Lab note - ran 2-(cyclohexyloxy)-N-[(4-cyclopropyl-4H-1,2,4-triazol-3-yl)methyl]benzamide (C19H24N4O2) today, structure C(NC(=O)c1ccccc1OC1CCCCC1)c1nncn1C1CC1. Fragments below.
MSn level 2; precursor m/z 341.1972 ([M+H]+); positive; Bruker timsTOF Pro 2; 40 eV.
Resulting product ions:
<pre>
[82.0405,3] C3H4N3+
[83.0861,3] C6H11+
[107.0499,3] C7H7O+
[110.0718,25] C5H8N3+
[121.0290,42] C7H5O2+
[122.0719,19] C6H8N3+
[131.0494,2] C9H7O+
[133.0294,2] C8H5O2+
[139.0984,100] C6H11N4+
[161.0600,4] C10H9O2+
[185.0965,8] C13H13O+
[259.1193,2] C13H15N4O2+
</pre>
CCS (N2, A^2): 185.9
